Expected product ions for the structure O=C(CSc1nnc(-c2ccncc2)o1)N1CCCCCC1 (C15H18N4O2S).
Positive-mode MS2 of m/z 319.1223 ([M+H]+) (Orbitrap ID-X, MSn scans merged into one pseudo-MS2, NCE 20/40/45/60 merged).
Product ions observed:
55.0542 , 16 <C4H7+>
79.0415 , 16 <C5H5N+>
98.0963 , 17 <C6H12N+>
121.0394 , 24
123.0135 , 16 <C6H5NS+>
136.0214 , 34
172.0790 , 27 <C8H14NOS+>
319.1220 , 100 <C15H19N4O2S+>
